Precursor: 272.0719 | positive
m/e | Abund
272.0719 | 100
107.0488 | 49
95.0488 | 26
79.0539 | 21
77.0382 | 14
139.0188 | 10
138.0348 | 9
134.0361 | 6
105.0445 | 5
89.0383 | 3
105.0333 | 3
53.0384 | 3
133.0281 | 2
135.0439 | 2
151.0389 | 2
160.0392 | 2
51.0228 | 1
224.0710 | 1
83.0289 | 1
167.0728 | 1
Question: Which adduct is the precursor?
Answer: [M+H]+
Question: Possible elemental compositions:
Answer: C15H10FNO3 (+0.6 ppm), C12H15Cl2N3 (+1.2 ppm), C8H10FN7OS (-2.0 ppm), C11H9N7S (+2.2 ppm), C8H16ClFN3O2P (-2.4 ppm); 18 CHNOPSFCl formulas within 5 ppm
Question: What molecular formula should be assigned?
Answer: C15H10FNO3
Question: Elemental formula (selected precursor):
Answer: C15H11FNO3+
Question: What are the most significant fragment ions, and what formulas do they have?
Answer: 95.0488 C6H7O+, 77.0382 C6H5+
Question: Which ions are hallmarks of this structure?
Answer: 77.0382 = phenyl
Question: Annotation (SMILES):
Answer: c1(-c2ccc(O)c(F)c2)nc2cc(O)cc(C=C)c2o1
Question: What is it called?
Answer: Prinaberel
Question: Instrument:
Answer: Orbitrap ID-X
Question: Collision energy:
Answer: stepped or merged NCE 20/60
